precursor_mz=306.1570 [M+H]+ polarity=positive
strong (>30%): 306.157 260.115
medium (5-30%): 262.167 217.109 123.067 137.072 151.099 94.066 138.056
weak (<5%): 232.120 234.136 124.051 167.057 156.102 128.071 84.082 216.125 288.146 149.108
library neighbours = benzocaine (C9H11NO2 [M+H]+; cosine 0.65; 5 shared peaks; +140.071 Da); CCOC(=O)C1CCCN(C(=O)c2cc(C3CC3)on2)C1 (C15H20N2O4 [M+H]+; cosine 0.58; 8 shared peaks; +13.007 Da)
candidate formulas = C12H24N3O4P (-2.4 ppm), C14H19N5O3 (+3.1 ppm), C14H27NO2S2 (+4.6 ppm), C14H19F4N3 (-5.9 ppm); 19 CHNOPSFCl formulas within 10 ppm
formula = C14H19N5O3
precursor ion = C14H20N5O3+
fragments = 262.167 C13H20N5O+, 260.115 C12H14N5O2+, 217.109 C11H13N4O+
groups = carbamate, piperidine, imidazole
smiles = C1C(c2nc(-c3nc(C)c[nH]3)no2)CCCN1C(=O)OCC
instrument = Bruker timsTOF Pro 2
collision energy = 20 eV
ccs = 168.0
